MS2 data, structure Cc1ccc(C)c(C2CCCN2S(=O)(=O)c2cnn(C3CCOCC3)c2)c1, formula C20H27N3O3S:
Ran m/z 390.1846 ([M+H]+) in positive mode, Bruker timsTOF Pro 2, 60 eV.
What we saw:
70.0655 117 C4H8N+
91.0544 97 C7H7+
105.0703 232 C8H9+
117.0701 96 C9H9+
119.0858 274 C9H11+
128.0622 103 C10H8+
129.0704 571 C10H9+
130.9914 999 C3H3N2O2S+
131.0862 201 C10H11+
142.0778 125 C11H10+
144.0938 458 C11H12+
159.1174 248 C12H15+
